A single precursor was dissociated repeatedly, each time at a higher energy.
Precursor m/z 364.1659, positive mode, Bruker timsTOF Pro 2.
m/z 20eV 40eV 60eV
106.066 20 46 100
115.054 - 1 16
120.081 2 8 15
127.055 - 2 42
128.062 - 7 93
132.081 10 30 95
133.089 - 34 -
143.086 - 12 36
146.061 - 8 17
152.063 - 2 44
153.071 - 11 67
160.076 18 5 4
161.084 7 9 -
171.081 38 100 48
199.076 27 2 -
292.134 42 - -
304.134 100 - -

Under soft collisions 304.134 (C20H18NO2+) leads; under hard collisions 106.066 (C7H8N+) leads.
{"adduct": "[M+H]+", "formula": "C21H21N3O3", "smiles": "CC(Oc1cccc2ccccc12)C(=O)Nc1ccc(CNC(N)=O)cc1"}
